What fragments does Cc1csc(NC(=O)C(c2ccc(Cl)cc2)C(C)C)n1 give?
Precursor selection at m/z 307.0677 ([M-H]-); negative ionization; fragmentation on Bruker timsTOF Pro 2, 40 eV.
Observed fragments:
mz,intensity,formula
307.0669,4,C15H16ClN2OS-
235.0657,75,
168.0729,3,C8H12N2S-
168.0704,3,C10H13Cl-
167.0627,100,C10H12Cl-
151.0328,33,C7H7N2S-
150.9967,4,C6H3N2OS-
150.9943,3,C8H4ClO-
131.0872,23,C10H11-
113.0180,69,C4H5N2S-
112.0107,17,C4H4N2S-
97.9926,6,
79.0302,4,
